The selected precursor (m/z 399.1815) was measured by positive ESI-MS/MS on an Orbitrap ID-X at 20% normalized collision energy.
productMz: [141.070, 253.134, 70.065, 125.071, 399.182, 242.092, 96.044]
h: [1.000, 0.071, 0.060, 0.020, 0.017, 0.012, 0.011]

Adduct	[M+H]+
Candidate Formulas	C24H22N4O2 (-0.1 ppm), C17H32Cl2N2O4 (+0.8 ppm), C16H32ClN2O5P (+1.2 ppm), C14H31N4O5PS (-2.6 ppm), C21H23FN4O3 (-3.0 ppm); 56 CHNOPSFCl formulas within 5 ppm
Formula	C24H22N4O2
Fragments	253.134 C16H17N2O+, 141.070 C11H9+, 70.065 C4H8N+
Diagnostic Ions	70.065 = pyrrolinium (proline/pyrrolidine immonium)
Name	N-[(naphthalen-1-yl)methyl]-3-(quinoxalin-2-yloxy)pyrrolidine-1-carboxamide
Smiles	O=C(NCc1cccc2ccccc12)N1CCC(Oc2cnc3ccccc3n2)C1
